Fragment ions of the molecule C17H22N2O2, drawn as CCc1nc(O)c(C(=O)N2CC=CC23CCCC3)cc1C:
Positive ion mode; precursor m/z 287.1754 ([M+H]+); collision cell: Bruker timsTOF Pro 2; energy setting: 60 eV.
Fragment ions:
<ions>
<ion mz="77.0398" intensity="55"/>
<ion mz="79.0553" intensity="87"/>
<ion mz="80.0505" intensity="13"/>
<ion mz="81.0708" intensity="90"/>
<ion mz="91.0547" intensity="62"/>
<ion mz="93.0578" intensity="77"/>
<ion mz="94.0294" intensity="8"/>
<ion mz="94.0653" intensity="22"/>
<ion mz="108.0449" intensity="21"/>
<ion mz="108.0811" intensity="39"/>
<ion mz="109.0653" intensity="26"/>
<ion mz="116.0500" intensity="12"/>
<ion mz="117.0575" intensity="8"/>
<ion mz="118.0654" intensity="12"/>
<ion mz="136.0762" intensity="14"/>
<ion mz="164.0713" intensity="100"/>
</ions>
